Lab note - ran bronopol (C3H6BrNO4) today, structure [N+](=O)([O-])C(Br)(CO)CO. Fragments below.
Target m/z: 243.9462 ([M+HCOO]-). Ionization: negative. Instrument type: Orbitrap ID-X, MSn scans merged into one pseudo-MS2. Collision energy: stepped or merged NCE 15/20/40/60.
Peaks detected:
strong (>30%): 44.998 78.919 [Br-] 167.930 [C2H3BrNO3-]
medium (5-30%): 41.998 [CNO-] 45.993 [NO2-] 88.004 [C2H2NO3-] 124.924 137.919 [CHBrNO2-]
weak (<5%): 60.009 [CH2NO2-] 215.915
